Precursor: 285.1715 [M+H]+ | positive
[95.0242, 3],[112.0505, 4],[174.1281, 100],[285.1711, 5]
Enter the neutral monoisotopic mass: 284.1637
Empirical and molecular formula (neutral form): C16H20N4O
Assign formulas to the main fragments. 174.1281 C12H16N+; 112.0505 C4H6N3O+
What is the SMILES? CC(NC(=O)c1cc[nH]n1)c1cccc(N2CCCC2)c1
Which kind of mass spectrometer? Bruker timsTOF Pro 2
CE: 20 eV
CCS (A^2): 173.1
